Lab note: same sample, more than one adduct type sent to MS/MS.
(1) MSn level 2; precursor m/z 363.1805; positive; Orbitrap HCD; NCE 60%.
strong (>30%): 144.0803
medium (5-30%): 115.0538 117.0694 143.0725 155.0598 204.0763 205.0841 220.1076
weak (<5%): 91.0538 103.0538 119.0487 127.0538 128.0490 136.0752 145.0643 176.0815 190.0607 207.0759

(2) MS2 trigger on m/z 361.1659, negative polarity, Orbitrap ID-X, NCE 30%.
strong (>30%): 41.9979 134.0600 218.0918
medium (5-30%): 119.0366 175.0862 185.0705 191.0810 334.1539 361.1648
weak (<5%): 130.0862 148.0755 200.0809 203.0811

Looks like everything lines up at 362.1732 from 363.1805 as [M+H]+, 362.1732 from 361.1659 as [M-H]- neutral.
{"formula": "C21H22N4O2", "fragments": "from the [M-H]- precursor, 218.0918 C11H12N3O2-, 191.0810 C10H11N2O2-, 185.0705 C11H9N2O-, 175.0862 C10H11N2O-, 41.9979 CNO-", "smiles": "[nH]1cc(CCNC(=O)c2cc(C(C)C)nc3onc(C)c23)c2ccccc12"}
